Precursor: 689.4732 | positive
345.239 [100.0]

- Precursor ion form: [2M+H]+
- Which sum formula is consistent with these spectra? C18H28N6O
- Formula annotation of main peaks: 345.239 C18H29N6O+
- Which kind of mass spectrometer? Bruker timsTOF Pro 2
- CE: 20 eV
- CCS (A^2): 251.9
